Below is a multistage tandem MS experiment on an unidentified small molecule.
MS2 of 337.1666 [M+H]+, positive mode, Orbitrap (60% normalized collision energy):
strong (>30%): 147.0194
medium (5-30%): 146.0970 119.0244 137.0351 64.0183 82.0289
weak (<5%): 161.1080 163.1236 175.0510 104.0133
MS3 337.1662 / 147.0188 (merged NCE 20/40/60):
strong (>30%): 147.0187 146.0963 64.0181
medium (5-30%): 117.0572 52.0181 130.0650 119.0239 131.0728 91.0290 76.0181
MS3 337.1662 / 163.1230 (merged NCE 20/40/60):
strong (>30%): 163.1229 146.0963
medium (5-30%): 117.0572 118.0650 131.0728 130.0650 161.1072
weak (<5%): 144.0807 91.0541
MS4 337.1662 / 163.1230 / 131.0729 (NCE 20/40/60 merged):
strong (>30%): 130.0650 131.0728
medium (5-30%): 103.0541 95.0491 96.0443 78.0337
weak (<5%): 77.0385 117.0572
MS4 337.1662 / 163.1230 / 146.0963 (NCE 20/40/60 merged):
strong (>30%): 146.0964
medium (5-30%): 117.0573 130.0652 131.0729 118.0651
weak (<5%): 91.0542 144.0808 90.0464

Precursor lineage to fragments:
C19H21N4O2+, minus C12H18N2 gives C7H3N2O2+
C19H21N4O2+, minus C9H6N2O2 gives C10H15N2+, minus CH6N gives C9H9N+
C19H21N4O2+, minus C9H6N2O2 gives C10H15N2+, minus H3N gives C10H12N+
FORMULA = C19H20N4O2
SMILES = CCc1noc2ncc(C(=O)N3CCC(c4ccccn4)CC3)cc12
